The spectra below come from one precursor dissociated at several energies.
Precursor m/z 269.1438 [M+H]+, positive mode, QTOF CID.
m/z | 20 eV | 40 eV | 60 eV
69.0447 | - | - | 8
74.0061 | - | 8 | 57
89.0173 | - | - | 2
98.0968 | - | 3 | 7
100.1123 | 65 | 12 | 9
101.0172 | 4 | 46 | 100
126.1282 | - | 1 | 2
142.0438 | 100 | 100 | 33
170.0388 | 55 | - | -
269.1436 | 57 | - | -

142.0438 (C5H8N3S+) is most intense at low collision energy but is overtaken by 101.0172 (C3H5N2S+) at high collision energy.
- Main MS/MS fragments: 170.0388 C6H8N3OS+, 142.0438 C5H8N3S+, 101.0172 C3H5N2S+, 100.1123 C6H14N+
- State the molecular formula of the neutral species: C12H20N4OS
- Structure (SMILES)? Cc1nsc(NC(C)C(=O)N2CCCCC2C)n1
